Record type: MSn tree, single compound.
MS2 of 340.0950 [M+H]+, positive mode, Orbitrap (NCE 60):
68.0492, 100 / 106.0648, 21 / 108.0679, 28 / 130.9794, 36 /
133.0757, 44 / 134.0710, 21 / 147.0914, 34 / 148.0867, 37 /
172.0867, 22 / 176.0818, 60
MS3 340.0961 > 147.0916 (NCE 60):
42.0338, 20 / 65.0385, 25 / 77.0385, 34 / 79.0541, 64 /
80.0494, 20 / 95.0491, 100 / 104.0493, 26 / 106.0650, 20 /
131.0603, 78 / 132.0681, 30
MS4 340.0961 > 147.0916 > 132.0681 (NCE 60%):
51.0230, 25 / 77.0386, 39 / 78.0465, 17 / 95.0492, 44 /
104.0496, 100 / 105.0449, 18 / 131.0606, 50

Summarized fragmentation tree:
C14H18N3O5S+ -(C5H7NO5S)-> C9H11N2+ -(CH3)-> C8H8N2+
formula	C14H17N3O5S
smiles	Cn1cc(C(=O)O)c(C2CCCN(S(=O)(=O)c3ccoc3)C2)n1
